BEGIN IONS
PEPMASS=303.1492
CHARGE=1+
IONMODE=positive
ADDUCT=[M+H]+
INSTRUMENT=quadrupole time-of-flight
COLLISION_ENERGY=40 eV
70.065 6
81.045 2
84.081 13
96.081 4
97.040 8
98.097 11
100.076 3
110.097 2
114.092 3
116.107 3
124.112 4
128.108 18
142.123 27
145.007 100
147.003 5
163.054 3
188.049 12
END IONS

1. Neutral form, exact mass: 302.1413
2. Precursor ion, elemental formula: C12H23N4O3S+
3. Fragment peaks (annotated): 188.049 C6H10N3O2S+; 145.007 C4H5N2O2S+; 142.123 C8H16NO+; 128.108 C7H14NO+; 124.112 C8H14N+; 98.097 C6H12N+; 84.081 C5H10N+; 70.065 C4H8N+
4. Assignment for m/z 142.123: C8H16NO+
5. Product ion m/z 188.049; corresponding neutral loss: C6H13NO
6. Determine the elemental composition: C12H22N4O3S
7. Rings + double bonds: 4
8. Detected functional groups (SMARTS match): tertiary amine, sulfonamide, morpholine, pyrazole
9. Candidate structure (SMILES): CC1CN(CCNS(=O)(=O)c2cnn(C)c2)CC(C)O1
